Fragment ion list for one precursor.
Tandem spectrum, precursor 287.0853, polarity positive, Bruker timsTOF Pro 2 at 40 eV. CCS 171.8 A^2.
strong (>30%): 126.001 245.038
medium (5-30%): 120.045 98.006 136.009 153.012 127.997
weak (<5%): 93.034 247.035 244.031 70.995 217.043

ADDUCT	[M+H]+
FORMULA	C15H14N2O2S
SMILES	CC(C)Oc1ccc(Oc2ncnc3ccsc23)cc1
